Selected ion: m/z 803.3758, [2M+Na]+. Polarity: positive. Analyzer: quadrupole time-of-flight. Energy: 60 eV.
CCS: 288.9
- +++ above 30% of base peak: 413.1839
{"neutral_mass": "390.1943", "formula": "C24H26N2O3"}
